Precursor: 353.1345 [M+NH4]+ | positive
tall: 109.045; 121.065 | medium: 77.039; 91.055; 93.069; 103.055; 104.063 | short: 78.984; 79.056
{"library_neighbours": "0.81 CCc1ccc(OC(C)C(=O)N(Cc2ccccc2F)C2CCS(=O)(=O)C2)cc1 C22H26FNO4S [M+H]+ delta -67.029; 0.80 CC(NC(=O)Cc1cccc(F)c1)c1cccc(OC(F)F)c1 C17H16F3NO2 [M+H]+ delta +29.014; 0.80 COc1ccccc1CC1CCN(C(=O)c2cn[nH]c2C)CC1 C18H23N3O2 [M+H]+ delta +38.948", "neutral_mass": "335.0991", "formula": "C17H18FNO3S", "fragments": "109.045 C7H6F+; 103.055 C8H7+; 93.069 C7H9+; 77.039 C6H5+", "diagnostic_ions": "109.045 = fluorobenzyl, 77.039 = phenyl", "smiles": "CC(NC(=O)Cc1cccc(F)c1)c1ccc(S(C)(=O)=O)cc1", "instrument": "Bruker timsTOF Pro 2", "collision_energy": "60 eV", "ccs": "248.6"}
